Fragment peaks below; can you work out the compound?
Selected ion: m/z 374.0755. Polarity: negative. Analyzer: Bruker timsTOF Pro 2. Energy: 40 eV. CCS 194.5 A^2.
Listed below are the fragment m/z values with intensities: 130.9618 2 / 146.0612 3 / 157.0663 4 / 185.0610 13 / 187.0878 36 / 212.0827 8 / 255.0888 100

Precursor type [M-H]-; M(neutral) = 374.0755 + 1.0073 = 375.0828 Da.
142 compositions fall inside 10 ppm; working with C16H17N5O2S2 (+1.1 ppm; RDBE 11).
Fragment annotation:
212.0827 C12H10N3O-, loss of C4H6N2OS2
187.0878 C11H11N2O-, loss of C5H5N3OS2
This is N-[5-(ethylsulfanyl)-1,3,4-thiadiazol-2-yl]-3-(2-hydroxy-3,4-dimethylphenyl)-1H-pyrazole-5-carboxamide (C16H17N5O2S2): CCSc1nnc(NC(=O)c2cc(-c3ccc(C)c(C)c3O)n[nH]2)s1
